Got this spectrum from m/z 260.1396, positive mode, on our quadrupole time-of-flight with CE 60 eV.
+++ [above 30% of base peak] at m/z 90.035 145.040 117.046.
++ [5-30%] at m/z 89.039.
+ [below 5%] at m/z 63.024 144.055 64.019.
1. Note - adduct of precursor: [M+H]+
2. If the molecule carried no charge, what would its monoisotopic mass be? 259.1321
3. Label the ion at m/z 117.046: C7H5N2+
4. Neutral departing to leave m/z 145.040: C6H13NO
5. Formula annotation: C14H17N3O2
6. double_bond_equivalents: 8
7. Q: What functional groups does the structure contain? amide; benzene ring; pyrazole
8. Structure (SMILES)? c1ccc2c(C(=O)N3CCCOCC3C)n[nH]c2c1
